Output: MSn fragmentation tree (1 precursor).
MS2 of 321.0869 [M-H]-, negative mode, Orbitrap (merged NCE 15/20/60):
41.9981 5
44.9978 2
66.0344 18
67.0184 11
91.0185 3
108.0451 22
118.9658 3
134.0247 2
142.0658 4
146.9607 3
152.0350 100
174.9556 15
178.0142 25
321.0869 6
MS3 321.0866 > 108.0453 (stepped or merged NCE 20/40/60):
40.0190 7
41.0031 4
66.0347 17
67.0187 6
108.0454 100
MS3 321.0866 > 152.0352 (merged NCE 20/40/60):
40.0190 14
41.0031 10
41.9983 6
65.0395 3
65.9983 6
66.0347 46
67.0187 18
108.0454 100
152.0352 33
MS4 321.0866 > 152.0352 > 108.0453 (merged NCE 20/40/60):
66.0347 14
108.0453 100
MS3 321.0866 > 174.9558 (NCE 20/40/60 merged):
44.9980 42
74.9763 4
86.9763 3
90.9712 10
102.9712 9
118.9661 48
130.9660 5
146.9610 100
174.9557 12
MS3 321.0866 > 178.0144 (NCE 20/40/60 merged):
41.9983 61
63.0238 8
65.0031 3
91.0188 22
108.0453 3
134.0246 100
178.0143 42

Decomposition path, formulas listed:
C18H13N2O4- -(C12H7NO3)-> C6H6NO-
C18H13N2O4- -(C11H7NO)-> C7H6NO3- -(CO2)-> C6H6NO-
C18H13N2O4- -(C10H9N)-> C8H4NO4-
{"formula": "C18H14N2O4", "smiles": "c1cc(NC(=O)Nc2cc(O)cc(C(=O)O)c2)cc2ccccc12", "name": "FzM1.8"}
